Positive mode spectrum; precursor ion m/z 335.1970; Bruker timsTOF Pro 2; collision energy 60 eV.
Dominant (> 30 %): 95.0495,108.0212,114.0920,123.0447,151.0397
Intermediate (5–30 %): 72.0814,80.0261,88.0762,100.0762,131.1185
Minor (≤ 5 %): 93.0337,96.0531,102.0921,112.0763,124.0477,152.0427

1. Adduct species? [M+H]+
2. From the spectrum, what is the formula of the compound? C18H26N2O4
3. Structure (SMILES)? COc1ccc(O)c(C(=O)N(CC2CC2)CC2CN(C)CCO2)c1
4. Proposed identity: N-(cyclopropylmethyl)-2-hydroxy-5-methoxy-N-[(4-methylmorpholin-2-yl)methyl]benzamide
